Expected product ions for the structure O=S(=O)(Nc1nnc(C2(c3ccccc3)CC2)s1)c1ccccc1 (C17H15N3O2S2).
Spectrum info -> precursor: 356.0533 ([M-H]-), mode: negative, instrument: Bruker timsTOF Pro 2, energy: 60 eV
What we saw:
87.974=0.04;93.035=0.07;103.969=0.29;117.046=0.31;141.001=0.17
181.008=1.00
Ion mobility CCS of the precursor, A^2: 185.2
